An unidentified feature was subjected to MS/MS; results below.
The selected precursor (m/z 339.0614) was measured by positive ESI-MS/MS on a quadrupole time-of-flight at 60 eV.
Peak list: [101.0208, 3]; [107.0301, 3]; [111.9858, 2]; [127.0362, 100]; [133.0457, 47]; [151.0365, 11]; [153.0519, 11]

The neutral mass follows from [M+H]+ as 339.0614 - 1.0073 = 338.0541 Da.
Taking C15H12F2N2O3S from the 125 candidates at 10 ppm (+1.3 ppm error, RDBE 10).
Explaining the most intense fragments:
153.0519 C9H7F2+, loss of C6H6N2O3S
151.0365 C9H5F2+, loss of C6H8N2O3S
127.0362 C7H5F2+, loss of C8H8N2O3S
Rough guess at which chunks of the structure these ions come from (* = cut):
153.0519 *C1CC1c1c(F)cccc1F
151.0365 *C1CC1c1c(F)cccc1F
127.0362 *C(*)c1c(F)cccc1F
Note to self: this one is Fc1cccc(F)c1C1CC1C(=O)NCc1nc(C(=O)O)cs1, C15H12F2N2O3S.
